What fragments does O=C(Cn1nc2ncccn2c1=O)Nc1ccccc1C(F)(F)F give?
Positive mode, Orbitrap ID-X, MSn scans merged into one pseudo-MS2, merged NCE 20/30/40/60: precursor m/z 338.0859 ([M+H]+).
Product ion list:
#Product m/z,intensity
97.0395,100
149.0458,74
122.0347,61
53.0134,22
79.0288,17
52.0181,12
338.0853,11
200.0318,7
